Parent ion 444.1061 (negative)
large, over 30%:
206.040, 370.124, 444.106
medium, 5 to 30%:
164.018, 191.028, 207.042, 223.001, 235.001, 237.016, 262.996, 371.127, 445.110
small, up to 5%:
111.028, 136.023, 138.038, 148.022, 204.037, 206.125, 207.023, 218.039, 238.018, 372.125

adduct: [M-H]-
candidate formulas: C21H23N3O4S2 (+0.8 ppm), C16H30Cl2N3O3PS (+2.5 ppm), C21H17F6NO3 (+4.7 ppm), C21H16ClN9O (-7.3 ppm); 269 CHNOPSFCl formulas within 10 ppm
formula: C21H23N3O4S2
fragments: 237.016 C10H9N2OS2-, 235.001 C10H7N2OS2-, 223.001 C9H7N2OS2-, 191.028 C9H7N2OS-
groups: amide, methoxy, thioether, benzene ring, thiophene, pyrimidine
smiles: COc1ccc(CCNC(=O)CSc2nc3sc4c(c3c(=O)[nH]2)CCC4)cc1OC
instrument: Bruker timsTOF Pro 2
collision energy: stepped 20/40/60 eV
ccs: 197.4
